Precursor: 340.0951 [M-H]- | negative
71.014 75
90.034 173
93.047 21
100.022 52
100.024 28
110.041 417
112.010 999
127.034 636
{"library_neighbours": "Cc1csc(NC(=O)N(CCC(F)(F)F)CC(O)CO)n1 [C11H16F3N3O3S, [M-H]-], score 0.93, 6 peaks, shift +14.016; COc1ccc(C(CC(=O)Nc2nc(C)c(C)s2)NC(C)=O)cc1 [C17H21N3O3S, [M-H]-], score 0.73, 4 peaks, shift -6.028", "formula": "C12H18F3N3O3S", "smiles": "Cc1nc(NC(=O)N(CCC(F)(F)F)CC(O)CO)sc1C", "name": "3-[(2S)-2,3-dihydroxypropyl]-1-(4,5-dimethyl-1,3-thiazol-2-yl)-3-(3,3,3-trifluoropropyl)urea", "instrument": "Bruker timsTOF Pro 2", "collision_energy": "60 eV", "ccs": "177.4"}
